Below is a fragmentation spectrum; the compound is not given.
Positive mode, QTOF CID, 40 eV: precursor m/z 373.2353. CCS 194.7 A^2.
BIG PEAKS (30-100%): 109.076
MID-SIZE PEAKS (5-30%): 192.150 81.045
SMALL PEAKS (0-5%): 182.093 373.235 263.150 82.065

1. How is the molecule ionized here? [M+H]+
2. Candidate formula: C19H28N6O2
3. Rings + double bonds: 9
4. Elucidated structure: CCn1nccc1CN1CCCC(n2ncc(N3CCOCC3)cc2=O)C1
